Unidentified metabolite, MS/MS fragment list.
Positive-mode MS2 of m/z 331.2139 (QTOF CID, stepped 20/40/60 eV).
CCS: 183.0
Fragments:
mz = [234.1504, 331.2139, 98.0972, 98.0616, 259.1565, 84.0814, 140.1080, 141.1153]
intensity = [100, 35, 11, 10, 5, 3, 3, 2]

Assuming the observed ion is [M+H]+, M is 331.2139 - 1.0073 = 330.2066 Da.
10 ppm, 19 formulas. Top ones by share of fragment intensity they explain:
C15H27FN4O3 -0.3 ppm, 100%
C11H26N10S +1.1 ppm, 90%
C18H26N4O2 +3.2 ppm, 100%
C13H27ClN8 +5.8 ppm, 90%
Result: C18H26N4O2 (+3.2 ppm, RDBE 8). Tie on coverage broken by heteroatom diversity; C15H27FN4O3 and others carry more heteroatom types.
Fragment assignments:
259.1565 C14H19N4O+, loss of C4H8O
234.1504 C14H20NO2+, loss of C4H7N3
98.0972 C6H12N+, loss of C12H15N3O2
98.0616 C5H8NO+, loss of C13H19N3O
84.0814 C5H10N+, loss of C13H17N3O2
Likely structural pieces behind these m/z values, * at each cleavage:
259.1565 *C(COc1ccccc1)CN(*)Cc1ncnn1CC
234.1504 *CN1CC(COc2ccccc2)OC(C)(C)C1
Best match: 4-[(1-ethyl-1H-1,2,4-triazol-5-yl)methyl]-2,2-dimethyl-6-(phenoxymethyl)morpholine (C18H26N4O2), SMILES CCn1ncnc1CN1CC(COc2ccccc2)OC(C)(C)C1
